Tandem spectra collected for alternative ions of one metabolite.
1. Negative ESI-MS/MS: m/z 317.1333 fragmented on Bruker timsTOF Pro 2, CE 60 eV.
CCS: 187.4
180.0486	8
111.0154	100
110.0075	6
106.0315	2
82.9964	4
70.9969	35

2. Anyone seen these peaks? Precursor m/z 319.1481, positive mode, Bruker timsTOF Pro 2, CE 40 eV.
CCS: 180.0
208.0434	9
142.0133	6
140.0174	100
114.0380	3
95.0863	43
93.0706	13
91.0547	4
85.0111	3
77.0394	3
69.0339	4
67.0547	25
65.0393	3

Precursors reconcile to 318.1406 from 317.1333 as [M-H]-; 318.1408 from 319.1481 as [M+H]+.
Question: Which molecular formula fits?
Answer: C17H22N2O2S
Question: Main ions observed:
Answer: from the [M+H]+ precursor, 208.0434 C10H10NO2S+, 140.0174 C6H6NOS+, 95.0863 C7H11+, 93.0706 C7H9+, 67.0547 C5H7+
Question: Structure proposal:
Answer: Cc1cc(NC(=O)C2CC2)sc1C(=O)NC(C1CC1)C1CC1
Question: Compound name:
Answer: 5-cyclopropaneamido-N-(dicyclopropylmethyl)-3-methylthiophene-2-carboxamide
